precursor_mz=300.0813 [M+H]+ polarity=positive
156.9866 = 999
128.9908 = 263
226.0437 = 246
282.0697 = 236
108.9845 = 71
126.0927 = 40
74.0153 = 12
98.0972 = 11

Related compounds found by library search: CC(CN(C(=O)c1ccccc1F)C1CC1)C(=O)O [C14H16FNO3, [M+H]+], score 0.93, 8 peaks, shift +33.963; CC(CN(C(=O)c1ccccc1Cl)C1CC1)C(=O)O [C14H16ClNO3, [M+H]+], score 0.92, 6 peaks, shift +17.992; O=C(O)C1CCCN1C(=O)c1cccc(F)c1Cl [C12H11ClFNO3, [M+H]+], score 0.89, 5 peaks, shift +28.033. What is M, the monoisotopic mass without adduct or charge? 299.0724. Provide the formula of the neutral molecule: C14H15ClFNO3. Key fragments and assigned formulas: 226.0437 C11H10ClFNO+; 156.9866 C7H3ClFO+; 128.9908 C6H3ClF+. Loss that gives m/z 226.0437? C3H6O2. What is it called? 3-[1-(5-chloro-2-fluorophenyl)-N-cyclopropylformamido]-2-methylpropanoic acid. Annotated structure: CC(CN(C(=O)c1cc(Cl)ccc1F)C1CC1)C(=O)O. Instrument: Bruker timsTOF Pro 2. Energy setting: 20/40/60 eV combined. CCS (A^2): 161.9.
